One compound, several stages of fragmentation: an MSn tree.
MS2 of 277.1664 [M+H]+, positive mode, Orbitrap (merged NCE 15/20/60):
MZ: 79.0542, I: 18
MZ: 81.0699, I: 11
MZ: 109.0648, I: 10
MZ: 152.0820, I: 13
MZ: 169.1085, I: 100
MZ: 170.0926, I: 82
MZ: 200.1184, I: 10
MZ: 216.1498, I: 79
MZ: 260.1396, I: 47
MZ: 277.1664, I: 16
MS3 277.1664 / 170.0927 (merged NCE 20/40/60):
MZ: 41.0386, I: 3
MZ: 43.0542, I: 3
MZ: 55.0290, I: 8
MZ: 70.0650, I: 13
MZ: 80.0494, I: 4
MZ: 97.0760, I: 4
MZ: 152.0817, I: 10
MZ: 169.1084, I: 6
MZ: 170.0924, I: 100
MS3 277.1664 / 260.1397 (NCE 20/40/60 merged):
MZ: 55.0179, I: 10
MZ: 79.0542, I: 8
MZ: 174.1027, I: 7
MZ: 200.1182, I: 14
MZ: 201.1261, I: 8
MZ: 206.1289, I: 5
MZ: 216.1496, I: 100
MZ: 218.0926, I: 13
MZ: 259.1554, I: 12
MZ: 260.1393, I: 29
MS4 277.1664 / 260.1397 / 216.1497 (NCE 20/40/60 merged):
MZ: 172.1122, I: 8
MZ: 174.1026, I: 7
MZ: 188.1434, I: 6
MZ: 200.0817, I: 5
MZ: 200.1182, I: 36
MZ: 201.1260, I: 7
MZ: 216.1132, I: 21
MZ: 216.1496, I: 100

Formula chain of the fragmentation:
C14H21N4O2+, minus H3N gives C14H18N3O2+, minus CO2 gives C13H18N3+
Formula: C14H20N4O2
Smiles: CC#CCCCC(=O)Nc1c(C(N)=O)n[nH]c1C(C)C
